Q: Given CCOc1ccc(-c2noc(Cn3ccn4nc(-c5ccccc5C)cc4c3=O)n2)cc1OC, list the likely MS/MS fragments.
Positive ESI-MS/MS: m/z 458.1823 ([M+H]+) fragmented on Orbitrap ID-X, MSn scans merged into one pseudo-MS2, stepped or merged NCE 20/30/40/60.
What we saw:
40.018: 14
91.029: 21
130.065: 10
154.065: 10
155.060: 10
169.076: 13
181.076: 25
208.087: 24
226.097: 13
238.098: 100
266.093: 64
458.183: 11
